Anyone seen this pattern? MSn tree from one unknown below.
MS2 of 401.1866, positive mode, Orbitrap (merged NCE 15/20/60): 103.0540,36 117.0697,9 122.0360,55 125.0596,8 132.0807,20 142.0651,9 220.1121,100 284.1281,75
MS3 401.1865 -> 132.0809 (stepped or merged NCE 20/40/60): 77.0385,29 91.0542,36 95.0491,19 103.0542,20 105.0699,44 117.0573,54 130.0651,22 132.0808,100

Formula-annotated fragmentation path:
C25H25N2O3+ -(C16H15NO3)-> C9H10N+
Question: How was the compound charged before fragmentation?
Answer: [M+H]+
Question: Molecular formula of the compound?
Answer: C25H24N2O3
Question: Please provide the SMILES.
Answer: COc1ccccc1OCC(=O)NCC(c1ccccc1)c1c[nH]c2ccccc12
